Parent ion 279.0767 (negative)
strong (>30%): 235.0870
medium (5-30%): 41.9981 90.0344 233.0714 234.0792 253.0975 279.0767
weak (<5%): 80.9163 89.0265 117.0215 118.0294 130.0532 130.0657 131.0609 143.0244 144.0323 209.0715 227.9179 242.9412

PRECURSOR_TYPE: [M-H]-. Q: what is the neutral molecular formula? C16H12N2O3. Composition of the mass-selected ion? C16H11N2O3-. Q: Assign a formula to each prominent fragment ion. 235.0870 C15H11N2O-; 234.0792 C15H10N2O-; 233.0714 C15H9N2O-. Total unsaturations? 12. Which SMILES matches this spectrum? n1c(-c2ccc(C)cc2)noc1-c1ccc(C(=O)O)cc1. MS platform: Orbitrap ID-X. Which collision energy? merged NCE 20/30/60.
